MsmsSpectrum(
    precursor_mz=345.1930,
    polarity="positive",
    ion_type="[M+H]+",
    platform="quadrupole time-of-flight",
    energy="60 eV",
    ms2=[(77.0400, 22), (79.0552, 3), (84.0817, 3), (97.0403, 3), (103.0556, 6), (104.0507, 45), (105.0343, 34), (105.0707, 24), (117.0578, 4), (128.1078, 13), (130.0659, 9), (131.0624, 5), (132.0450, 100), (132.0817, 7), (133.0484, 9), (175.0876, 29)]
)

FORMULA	C18H24N4O3
SMILES	c1(-c2onc(C)c2NC(=O)NCCN2CCC(O)CC2)ccccc1
NAME	1-[2-(4-hydroxypiperidin-1-yl)ethyl]-3-(3-methyl-5-phenyl-1,2-oxazol-4-yl)urea
